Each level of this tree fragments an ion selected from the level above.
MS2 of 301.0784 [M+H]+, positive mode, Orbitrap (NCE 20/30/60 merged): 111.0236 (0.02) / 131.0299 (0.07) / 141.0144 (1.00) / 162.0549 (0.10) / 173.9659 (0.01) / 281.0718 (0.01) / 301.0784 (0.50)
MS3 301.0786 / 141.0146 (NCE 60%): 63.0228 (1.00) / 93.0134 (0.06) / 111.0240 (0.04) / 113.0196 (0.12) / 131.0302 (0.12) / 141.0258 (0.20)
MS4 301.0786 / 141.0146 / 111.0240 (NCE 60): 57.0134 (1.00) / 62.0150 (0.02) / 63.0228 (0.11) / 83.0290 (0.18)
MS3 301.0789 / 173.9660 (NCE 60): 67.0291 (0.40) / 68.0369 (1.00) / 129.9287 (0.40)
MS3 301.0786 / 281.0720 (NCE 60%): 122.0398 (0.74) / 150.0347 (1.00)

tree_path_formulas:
C16H11F2N2O2+, minus C9H8N2O gives C7H3F2O+
C16H11F2N2O2+, minus FH gives C16H10FN2O2+
Elemental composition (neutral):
C16H10F2N2O2
Report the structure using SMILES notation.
c1ccccc1-c1coc(NC(=O)c2ccc(F)cc2F)n1
